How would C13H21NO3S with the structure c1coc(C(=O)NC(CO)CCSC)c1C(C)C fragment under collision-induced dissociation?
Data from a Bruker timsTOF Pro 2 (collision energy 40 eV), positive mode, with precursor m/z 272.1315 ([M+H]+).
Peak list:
- > 30 %: 91.0545, 109.0285, 137.0599
- 5–30 %: 77.0392, 79.0548, 81.0703, 95.0493, 109.0650, 119.0494
- ≤ 5 %: 70.0654, 81.0341, 90.0378, 93.0699, 101.0422, 107.0495, 134.0713
